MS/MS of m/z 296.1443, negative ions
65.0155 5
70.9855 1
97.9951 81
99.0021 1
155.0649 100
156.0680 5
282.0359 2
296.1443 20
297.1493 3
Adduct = [M-H]-
Formula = C14H23N3O2S
Precursor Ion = C14H22N3O2S-
Smiles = CC(C)(C)c1cnc(NC(=O)NC2CC(O)C2(C)C)s1
Instrument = Bruker timsTOF Pro 2
Collision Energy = 20/40/60 eV combined
Ccs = 180.6
